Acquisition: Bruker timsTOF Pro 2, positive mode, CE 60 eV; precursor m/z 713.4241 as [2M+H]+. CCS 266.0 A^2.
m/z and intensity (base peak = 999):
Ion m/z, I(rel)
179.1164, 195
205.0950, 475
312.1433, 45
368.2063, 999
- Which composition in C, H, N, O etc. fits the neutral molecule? C21H28N2O3
- Structure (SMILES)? CC1(C)CN(C(=O)c2cccc(NC(=O)C3CC3)c2)CC2(CCCC2)O1
